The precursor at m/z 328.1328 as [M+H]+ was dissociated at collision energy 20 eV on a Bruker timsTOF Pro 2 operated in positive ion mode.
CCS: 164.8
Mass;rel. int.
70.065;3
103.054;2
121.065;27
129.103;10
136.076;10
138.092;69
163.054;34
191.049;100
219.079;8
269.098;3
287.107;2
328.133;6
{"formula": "C14H21N3O4S", "fragments": "219.079 C8H15N2O3S+, 138.092 C8H12NO+, 136.076 C8H10NO+, 129.103 C6H13N2O+, 121.065 C8H9O+", "rdbe": "6", "smiles": "CNC(=O)C1CCCN1S(=O)(=O)N1CCCC1c1ccco1"}
